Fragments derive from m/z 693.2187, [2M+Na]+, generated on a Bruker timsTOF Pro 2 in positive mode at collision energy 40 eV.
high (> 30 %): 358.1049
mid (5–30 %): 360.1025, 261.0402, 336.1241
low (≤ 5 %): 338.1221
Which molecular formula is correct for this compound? C15H18ClN5O2. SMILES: Cn1cnnc1CC1(O)CCCN(C(=O)c2ccncc2Cl)C1. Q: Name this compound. 1-(3-chloropyridine-4-carbonyl)-3-[(4-methyl-4H-1,2,4-triazol-3-yl)methyl]piperidin-3-ol.
